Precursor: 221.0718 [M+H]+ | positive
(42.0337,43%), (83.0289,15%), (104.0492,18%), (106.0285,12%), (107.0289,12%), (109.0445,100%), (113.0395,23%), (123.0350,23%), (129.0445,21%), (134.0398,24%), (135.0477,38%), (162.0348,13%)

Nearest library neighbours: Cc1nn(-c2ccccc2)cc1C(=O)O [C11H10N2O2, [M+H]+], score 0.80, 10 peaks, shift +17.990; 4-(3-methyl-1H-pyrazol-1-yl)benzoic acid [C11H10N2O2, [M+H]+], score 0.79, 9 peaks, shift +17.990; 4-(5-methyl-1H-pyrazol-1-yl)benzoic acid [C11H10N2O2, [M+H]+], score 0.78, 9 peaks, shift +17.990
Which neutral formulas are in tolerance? C11H9FN2O2 (-1.3 ppm), C8H13ClF4 (+1.5 ppm), C6H10ClFN6 (+2.6 ppm), C14H8N2O (+3.9 ppm); 6 CHNOPSFCl formulas within 5 ppm
Give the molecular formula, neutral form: C11H9FN2O2
Instrument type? Orbitrap ID-X
Collision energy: NCE 60
